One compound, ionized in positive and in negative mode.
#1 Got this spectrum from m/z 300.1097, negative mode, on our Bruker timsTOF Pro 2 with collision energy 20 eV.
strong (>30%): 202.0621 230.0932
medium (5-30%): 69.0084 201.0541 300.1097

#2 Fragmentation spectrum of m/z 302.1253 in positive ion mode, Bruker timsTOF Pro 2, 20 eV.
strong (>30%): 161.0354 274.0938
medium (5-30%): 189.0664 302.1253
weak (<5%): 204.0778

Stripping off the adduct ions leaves 301.1170 from 300.1097 as [M-H]-; 301.1180 from 302.1253 as [M+H]+.
{"formula": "C14H15N5O3", "fragments": "from the [M+H]+ precursor, 274.0938 C12H12N5O3+, 189.0664 C10H9N2O2+, 161.0354 C8H5N2O2+", "smiles": "CCOc1nc2cc(C(=O)NC(C)c3ncon3)ccc2[nH]1"}
